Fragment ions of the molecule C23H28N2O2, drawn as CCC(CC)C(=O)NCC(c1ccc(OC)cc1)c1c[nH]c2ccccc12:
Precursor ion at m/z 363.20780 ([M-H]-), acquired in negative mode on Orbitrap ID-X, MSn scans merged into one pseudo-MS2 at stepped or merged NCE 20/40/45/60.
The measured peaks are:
strong (>30%): 220.07568 [C15H10NO-]
medium (5-30%): 41.99817 [CNO-] 114.09183 [C6H12NO-] 218.06009 [C15H8NO-] 363.20613 [C23H27N2O2-]
weak (<5%): 93.03425 [C6H5O-] 190.06535 [C14H8N-] 192.08102 [C14H10N-]
